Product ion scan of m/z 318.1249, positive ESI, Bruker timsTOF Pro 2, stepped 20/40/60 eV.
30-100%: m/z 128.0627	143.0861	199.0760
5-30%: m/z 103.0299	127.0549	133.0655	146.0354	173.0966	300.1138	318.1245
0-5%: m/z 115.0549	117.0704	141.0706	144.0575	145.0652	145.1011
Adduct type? [M+H]+. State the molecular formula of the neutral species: C19H15N3O2. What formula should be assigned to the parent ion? C19H16N3O2+. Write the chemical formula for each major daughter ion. 300.1138 C19H14N3O+, 199.0760 C13H11O2+, 173.0966 C12H13O+, 146.0354 C7H4N3O+, 143.0861 C11H11+, 128.0627 C10H8+, 127.0549 C10H7+, 103.0299 C6H3N2+. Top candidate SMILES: CCc1ccc(-c2ccc(C(=O)Nc3ccc(C#N)cn3)o2)cc1. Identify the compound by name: N-(5-cyanopyridin-2-yl)-5-(4-ethylphenyl)furan-2-carboxamide.
